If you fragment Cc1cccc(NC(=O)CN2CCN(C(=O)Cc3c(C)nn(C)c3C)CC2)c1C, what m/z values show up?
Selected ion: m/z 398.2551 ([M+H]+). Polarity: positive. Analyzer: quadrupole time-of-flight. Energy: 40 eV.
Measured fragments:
>30%	123.0921 [C7H11N2+]
5-30%	99.0923 [C5H11N2+]	151.0867 [C8H11N2O+]	248.1762 [C14H22N3O+]	249.1720 [C13H21N4O+]
<5%	194.1296 [C10H16N3O+]
CCS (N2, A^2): 198.0
